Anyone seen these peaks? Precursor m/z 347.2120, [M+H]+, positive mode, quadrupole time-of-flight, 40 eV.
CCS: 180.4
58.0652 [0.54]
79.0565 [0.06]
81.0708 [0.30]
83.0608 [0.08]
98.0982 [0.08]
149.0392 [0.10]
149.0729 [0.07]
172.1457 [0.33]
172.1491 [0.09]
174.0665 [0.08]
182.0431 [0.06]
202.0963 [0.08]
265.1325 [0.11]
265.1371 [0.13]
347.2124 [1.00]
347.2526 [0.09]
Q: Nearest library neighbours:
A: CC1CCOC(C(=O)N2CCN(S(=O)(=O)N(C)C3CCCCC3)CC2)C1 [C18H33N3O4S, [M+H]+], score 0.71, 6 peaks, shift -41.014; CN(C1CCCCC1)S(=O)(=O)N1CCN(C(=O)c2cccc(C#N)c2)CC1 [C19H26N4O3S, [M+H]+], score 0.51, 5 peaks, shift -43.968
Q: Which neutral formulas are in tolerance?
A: C15H30N4O3S (+2.5 ppm), C20H27FN2O2 (-2.7 ppm), C10H28F2N8OS (-8.0 ppm); 28 CHNOPSFCl formulas within 10 ppm
Q: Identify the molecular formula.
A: C15H30N4O3S
Q: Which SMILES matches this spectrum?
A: CN(C)CC(=O)N1CCN(S(=O)(=O)N(C)C2CCCCC2)CC1
